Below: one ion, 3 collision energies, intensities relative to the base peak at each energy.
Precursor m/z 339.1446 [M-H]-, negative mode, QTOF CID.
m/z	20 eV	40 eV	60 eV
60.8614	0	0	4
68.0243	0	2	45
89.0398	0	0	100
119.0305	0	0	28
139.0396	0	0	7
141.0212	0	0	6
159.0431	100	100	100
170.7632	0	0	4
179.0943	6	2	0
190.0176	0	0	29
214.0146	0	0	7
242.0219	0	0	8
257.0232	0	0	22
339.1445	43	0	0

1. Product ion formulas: 159.0431 C8H6F3-; 119.0305 C8H4F-; 89.0398 C7H5-; 68.0243 C2H2N3-
2. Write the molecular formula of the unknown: C16H19F3N4O
3. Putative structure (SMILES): CC(C(=O)NC(C)(C)Cc1ccc(C(F)(F)F)cc1)n1cncn1
4. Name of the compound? N-{2-methyl-1-[4-(trifluoromethyl)phenyl]propan-2-yl}-2-(1H-1,2,4-triazol-1-yl)propanamide
